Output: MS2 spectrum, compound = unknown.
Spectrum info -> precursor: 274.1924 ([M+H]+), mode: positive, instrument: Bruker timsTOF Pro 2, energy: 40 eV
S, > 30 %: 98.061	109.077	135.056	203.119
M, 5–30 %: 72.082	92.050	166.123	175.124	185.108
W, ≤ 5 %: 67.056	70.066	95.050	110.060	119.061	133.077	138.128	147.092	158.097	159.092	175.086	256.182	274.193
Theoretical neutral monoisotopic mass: 273.1841. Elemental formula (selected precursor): C16H24N3O+. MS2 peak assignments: 203.119 C12H15N2O+; 185.108 C12H13N2+; 175.124 C11H15N2+; 166.123 C10H16NO+; 109.077 C6H9N2+; 98.061 C5H8NO+; 92.050 C6H6N+; 72.082 C4H10N+. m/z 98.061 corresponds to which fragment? C5H8NO+. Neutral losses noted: C4H9N (pyrrolidine) to 203.119. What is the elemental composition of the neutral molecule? C16H23N3O. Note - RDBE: 7. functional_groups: amide, aniline nitrogen, pyridine, pyrrolidine. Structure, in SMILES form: Cc1cccc(NC2CCC(C(=O)N3CCCC3)C2)n1.
